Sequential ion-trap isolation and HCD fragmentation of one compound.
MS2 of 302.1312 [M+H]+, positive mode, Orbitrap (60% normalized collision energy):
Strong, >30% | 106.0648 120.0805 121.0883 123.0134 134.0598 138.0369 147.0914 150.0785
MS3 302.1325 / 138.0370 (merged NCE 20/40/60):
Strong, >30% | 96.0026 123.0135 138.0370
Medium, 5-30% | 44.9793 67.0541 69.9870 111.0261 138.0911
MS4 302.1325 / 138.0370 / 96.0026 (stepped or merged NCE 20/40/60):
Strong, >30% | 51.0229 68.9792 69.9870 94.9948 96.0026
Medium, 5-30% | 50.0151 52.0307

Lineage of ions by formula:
C16H20N3OS+, minus C9H12N2O gives C7H8NS+, minus C2H4N gives C5H4S+
- Molecular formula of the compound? C16H19N3OS
- So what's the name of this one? 3-(dimethylamino)-N'-[(5-ethyl-2-thienyl)methylene]benzohydrazide
- Can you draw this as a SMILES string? CCc1ccc(C=NNC(=O)c2cccc(N(C)C)c2)s1
